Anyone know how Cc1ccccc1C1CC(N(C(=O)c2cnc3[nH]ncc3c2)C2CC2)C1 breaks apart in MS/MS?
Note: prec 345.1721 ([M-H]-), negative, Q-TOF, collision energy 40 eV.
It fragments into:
- large [> 30 %]: 227.0939, 199.0624, 117.0333
- medium [5–30 %]: 345.1730, 145.0277, 173.0469, 185.0465, 184.0394
CCS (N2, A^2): 197.0
